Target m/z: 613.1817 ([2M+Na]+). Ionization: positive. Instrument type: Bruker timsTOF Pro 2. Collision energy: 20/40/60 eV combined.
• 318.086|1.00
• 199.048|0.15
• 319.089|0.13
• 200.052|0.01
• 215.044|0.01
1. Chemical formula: C16H13N3O3
2. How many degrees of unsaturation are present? 12
3. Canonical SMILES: COc1ccccc1C(=O)Nc1nonc1-c1ccccc1
4. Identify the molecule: 2-methoxy-N-(4-phenyl-1,2,5-oxadiazol-3-yl)benzamide
